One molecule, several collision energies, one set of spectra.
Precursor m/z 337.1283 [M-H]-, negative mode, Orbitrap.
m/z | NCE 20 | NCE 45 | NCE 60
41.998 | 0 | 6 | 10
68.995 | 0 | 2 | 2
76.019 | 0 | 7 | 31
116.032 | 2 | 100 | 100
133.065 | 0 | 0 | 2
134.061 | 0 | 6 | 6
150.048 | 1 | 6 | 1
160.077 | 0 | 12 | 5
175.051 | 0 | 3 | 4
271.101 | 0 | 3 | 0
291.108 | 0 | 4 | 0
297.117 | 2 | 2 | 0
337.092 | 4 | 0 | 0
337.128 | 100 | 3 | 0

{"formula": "C16H17F3N4O", "smiles": "C(=O)(NCc1nnc2n1CCC(C(F)(F)F)C2)c1cccc(C)c1"}
